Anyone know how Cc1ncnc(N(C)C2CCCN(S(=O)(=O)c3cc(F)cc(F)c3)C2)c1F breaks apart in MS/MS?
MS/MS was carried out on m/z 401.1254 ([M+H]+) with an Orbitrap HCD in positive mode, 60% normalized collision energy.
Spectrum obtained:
strong (>30%): 176.982 141.026 83.073 142.078 131.031
medium (5-30%): 55.054 82.065 206.009 260.055 111.024 140.062 132.992
